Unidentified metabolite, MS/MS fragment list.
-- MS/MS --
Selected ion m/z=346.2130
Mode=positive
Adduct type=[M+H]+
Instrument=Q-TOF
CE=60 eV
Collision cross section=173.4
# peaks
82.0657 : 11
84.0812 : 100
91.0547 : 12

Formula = C19H27N3O3
Smiles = CN1CCCC1C(=O)N1CCN(C(=O)COCc2ccccc2)CC1
Name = 2-(benzyloxy)-1-[4-(1-methylpyrrolidine-2-carbonyl)piperazin-1-yl]ethan-1-one
